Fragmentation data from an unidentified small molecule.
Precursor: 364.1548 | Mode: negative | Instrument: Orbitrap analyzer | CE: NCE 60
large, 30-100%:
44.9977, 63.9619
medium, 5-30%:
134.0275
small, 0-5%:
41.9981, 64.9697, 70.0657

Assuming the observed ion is [M+HCOO]-, M is 364.1548 - 44.9982 = 319.1566 Da.
Mass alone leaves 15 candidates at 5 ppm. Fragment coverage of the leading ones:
C13H25N3O4S +0.1 ppm, 100%
C14H21N7S -4.1 ppm, 100%
C14H26FN3S2 +4.3 ppm, 100%
Fragment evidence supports C13H25N3O4S and C14H21N7S equally; accepted formula C13H25N3O4S at +0.1 ppm with RDBE 3.
Breaking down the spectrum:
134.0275 C4H8NO2S-, loss of C10H18N2O4
64.9697 HO2S-, loss of C14H25N3O4
63.9619 O2S-, loss of C14H26N3O4
41.9981 CNO-, loss of C13H26N2O5S; cyanate
Q: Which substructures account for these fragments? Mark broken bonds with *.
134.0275 *N1CCS(=O)(=O)CC1
Pretty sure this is CC1(C)COCCN1CCNC(=O)N1CCS(=O)(=O)CC1 - formula checks out as C13H25N3O4S.
